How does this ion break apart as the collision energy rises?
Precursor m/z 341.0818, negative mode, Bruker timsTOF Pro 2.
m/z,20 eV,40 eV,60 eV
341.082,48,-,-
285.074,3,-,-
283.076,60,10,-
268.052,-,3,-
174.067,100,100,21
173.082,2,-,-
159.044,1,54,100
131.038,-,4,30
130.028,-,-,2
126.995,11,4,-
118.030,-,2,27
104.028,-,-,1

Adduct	[M-H]-
Fragments	283.076 C15H12ClN4-; 174.067 C9H8N3O-; 118.030 C7H4NO-
Formula	C17H15ClN4O2
Smiles	Cn1ncnc1-c1ccc(OCC(=O)Nc2cccc(Cl)c2)cc1
